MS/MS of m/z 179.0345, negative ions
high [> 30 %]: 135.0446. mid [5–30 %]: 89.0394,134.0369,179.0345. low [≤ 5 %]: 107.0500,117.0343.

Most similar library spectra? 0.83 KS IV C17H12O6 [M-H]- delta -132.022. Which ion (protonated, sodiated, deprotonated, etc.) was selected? [M-H]-. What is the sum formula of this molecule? C9H8O4. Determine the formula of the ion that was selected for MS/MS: C9H7O4-. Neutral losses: CO2 (carbon dioxide) to 135.0446. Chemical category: Cinnamic acids and derivatives / Hydroxycinnamic acids and derivatives. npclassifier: Shikimates and Phenylpropanoids; Phenylpropanoids (C6-C3). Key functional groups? carboxylic acid; phenol; benzene ring. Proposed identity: caffeic acid. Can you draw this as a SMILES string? O=C(O)C=Cc1ccc(O)c(O)c1. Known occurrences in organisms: Vitis vinifera, Olea europaea, among others. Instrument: Orbitrap ID-X, MSn scans merged into one pseudo-MS2. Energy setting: merged NCE 20/30/40/60.
